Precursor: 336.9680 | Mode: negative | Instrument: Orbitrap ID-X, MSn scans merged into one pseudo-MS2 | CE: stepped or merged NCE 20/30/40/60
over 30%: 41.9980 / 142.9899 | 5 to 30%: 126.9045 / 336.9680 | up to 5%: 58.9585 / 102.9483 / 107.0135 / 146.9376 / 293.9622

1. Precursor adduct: [M-H]-
2. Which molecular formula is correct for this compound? C9H11IN2O4
3. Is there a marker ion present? 126.9045 = iodide; 41.9980 = cyanate
4. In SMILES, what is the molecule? O=c1[nH]c(=O)n(C2CCC(CO)O2)cc1I
